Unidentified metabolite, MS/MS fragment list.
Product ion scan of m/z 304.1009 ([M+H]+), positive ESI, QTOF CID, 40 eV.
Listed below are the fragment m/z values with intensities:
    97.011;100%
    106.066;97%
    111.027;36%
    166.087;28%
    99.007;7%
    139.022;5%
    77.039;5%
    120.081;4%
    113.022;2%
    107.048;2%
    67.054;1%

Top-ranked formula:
C16H17NO3S
2D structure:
O=C(O)CCc1ccc(NC(=O)CCc2ccsc2)cc1
Name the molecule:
3-{4-[3-(thiophen-3-yl)propanamido]phenyl}propanoic acid
